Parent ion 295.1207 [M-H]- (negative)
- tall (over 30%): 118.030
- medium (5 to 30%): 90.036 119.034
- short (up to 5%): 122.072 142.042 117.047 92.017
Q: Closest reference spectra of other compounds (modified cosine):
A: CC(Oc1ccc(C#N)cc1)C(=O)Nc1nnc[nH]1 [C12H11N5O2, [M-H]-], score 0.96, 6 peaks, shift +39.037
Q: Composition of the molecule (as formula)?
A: C16H16N4O2
Q: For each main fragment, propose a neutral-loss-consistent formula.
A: 118.030 C7H4NO-; 90.036 C6H4N-
Q: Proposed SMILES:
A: CC(Oc1ccc(C#N)cc1)C(=O)Nc1cc(C2CC2)n[nH]1
Q: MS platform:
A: Bruker timsTOF Pro 2
Q: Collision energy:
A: 60 eV
Q: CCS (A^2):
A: 177.2
